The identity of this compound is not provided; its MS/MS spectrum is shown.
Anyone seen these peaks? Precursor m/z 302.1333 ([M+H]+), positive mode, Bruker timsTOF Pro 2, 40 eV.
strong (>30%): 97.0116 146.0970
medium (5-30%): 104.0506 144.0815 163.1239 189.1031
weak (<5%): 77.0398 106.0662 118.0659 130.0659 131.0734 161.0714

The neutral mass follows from [M+H]+ as 302.1333 - 1.0073 = 301.1260 Da.
Elemental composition C16H19N3OS (+3.8 ppm, RDBE 9), picked from 31 formulas within 10 ppm.
Fragment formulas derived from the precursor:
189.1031 C11H13N2O+, loss of C5H7NS
146.0970 C10H12N+, loss of C6H8N2OS
144.0815 C10H10N+, loss of C6H10N2OS
104.0506 C7H6N+, loss of C9H14N2OS
97.0116 C5H5S+, loss of C11H15N3O
Substructure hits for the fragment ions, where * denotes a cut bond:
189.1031 *C(=O)NC1CCN(c2ccccc2)C1
146.0970 *C1CCN(c2ccccc2)C1
144.0815 *C1CCN(c2ccccc2)C1
97.0116 *Cc1cccs1
These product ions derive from O=C(NCc1cccs1)NC1CCN(c2ccccc2)C1, molecular formula C16H19N3OS.
